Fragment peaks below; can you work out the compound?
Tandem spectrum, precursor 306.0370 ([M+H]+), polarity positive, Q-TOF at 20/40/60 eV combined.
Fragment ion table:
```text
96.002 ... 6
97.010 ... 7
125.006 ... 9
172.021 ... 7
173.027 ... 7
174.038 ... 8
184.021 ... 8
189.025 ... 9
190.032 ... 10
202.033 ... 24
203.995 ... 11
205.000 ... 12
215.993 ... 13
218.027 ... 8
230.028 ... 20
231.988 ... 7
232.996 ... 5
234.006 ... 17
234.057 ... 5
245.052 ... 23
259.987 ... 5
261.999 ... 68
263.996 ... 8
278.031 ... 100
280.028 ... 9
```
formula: C13H11N3O2S2
smiles: COc1cc2nc(C=Cc3csnn3)sc2cc1OC
name: 5,6-dimethoxy-2-[2-(1,2,3-thiadiazol-4-yl)ethenyl]-1,3-benzothiazole
